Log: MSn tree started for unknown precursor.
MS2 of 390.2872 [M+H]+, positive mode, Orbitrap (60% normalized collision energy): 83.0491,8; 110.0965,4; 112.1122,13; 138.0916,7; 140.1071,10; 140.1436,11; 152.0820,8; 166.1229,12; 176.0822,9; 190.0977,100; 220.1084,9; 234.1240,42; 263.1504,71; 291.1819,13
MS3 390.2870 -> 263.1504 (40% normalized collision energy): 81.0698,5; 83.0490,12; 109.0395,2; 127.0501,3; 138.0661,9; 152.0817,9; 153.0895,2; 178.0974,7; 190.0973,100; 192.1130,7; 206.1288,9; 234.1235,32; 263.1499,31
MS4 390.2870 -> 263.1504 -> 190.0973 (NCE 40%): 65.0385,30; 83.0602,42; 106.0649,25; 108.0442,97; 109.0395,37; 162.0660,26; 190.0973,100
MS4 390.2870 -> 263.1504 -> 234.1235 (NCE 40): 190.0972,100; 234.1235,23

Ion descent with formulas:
C21H36N5O2+ -(C8H17N)-> C13H19N4O2+ -(C3H7NO)-> C10H12N3O+
C21H36N5O2+ -(C8H17N)-> C13H19N4O2+ -(CH3N)-> C12H16N3O2+
Q: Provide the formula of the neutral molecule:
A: C21H35N5O2
Q: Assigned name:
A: 2-[1-(2-METHOXYPYRIMIDIN-4-YL)PIPERIDIN-4-YL]-N-[3-(4-METHYLPIPERIDIN-1-YL)PROPYL]ACETAMIDE
Q: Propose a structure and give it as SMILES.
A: COc1nccc(N2CCC(CC(=O)NCCCN3CCC(C)CC3)CC2)n1
